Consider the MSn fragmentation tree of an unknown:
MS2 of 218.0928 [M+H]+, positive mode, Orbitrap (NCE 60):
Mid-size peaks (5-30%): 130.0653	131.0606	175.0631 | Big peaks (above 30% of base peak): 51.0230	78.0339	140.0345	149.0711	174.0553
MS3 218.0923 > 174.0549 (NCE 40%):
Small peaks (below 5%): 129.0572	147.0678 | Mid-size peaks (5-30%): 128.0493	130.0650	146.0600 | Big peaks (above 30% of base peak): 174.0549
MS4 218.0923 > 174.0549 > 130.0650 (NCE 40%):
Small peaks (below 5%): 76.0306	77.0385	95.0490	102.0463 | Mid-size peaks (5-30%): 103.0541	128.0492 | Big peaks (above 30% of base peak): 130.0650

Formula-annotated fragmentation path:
C11H12N3O2+ -(CH4N2)-> C10H8NO2+ -(CO2)-> C9H8N+
Question: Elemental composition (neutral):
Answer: C11H11N3O2
Question: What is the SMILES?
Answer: Cc1cc(C)n(-c2ccc(C(=O)O)cn2)n1
